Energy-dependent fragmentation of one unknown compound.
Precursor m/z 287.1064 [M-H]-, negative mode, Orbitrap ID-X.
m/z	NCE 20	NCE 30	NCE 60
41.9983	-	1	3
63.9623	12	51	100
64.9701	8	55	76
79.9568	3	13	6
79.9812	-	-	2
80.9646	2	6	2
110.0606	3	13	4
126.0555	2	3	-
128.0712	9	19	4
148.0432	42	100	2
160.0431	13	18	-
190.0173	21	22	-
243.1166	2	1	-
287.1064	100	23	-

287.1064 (C12H19N2O4S-) dominates at low energy and 63.9623 (O2S-) at high energy.
Question: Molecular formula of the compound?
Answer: C12H20N2O4S
Question: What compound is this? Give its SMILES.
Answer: C=CCN(CC=C)S(=O)(=O)N1CCC(C(=O)O)CC1
